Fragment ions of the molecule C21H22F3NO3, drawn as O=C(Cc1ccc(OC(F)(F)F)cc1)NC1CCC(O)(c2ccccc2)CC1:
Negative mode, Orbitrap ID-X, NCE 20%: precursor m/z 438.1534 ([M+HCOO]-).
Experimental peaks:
>30%: 44.9977 | 5-30%: 392.1482 [C21H21F3NO3-], 216.1021 [C13H14NO2-]
